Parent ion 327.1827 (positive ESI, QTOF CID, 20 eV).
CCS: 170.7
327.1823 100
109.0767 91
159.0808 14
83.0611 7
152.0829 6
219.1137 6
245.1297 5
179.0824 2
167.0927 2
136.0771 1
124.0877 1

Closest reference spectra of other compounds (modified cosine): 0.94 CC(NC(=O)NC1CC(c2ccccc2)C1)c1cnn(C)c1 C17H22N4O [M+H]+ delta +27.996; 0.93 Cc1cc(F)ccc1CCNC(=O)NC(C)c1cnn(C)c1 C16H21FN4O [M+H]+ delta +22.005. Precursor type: [M+H]+. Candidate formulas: C15H31FO2S2 (+1.5 ppm), C18H22N4O2 (+3.5 ppm), C10H26N6O4S (+5.5 ppm); 31 CHNOPSFCl formulas within 10 ppm. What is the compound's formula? C18H22N4O2. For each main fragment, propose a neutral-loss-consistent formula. 245.1297 C14H17N2O2+; 219.1137 C12H15N2O2+; 159.0808 C11H11O+; 152.0829 C7H10N3O+; 109.0767 C6H9N2+; 83.0611 C4H7N2+. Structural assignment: C#CCOc1cccc(C(C)NC(=O)NC(C)c2cnn(C)c2)c1.
